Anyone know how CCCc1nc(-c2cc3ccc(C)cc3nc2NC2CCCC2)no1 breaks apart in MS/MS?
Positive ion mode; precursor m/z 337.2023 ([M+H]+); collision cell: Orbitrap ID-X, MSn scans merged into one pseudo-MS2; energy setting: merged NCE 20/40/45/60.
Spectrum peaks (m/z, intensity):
130.065 186
155.060 126 C10H7N2+
171.092 159 C11H11N2+
199.098 999 C11H11N4+
239.093 128 C13H11N4O+
269.140 413 C15H17N4O+
281.140 160 C16H17N4O+
337.202 475 C20H25N4O+
